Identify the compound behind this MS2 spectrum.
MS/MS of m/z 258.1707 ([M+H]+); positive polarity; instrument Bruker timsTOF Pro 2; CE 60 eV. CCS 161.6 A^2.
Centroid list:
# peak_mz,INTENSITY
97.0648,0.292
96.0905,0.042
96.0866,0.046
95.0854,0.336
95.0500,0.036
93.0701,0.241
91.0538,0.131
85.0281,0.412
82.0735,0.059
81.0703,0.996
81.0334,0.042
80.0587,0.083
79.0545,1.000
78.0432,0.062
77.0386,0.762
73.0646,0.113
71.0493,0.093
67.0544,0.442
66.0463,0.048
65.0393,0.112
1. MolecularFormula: C13H23NO4
2. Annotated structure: O1CCCCC1CCC(=O)NC(C)(C)C(=O)OC
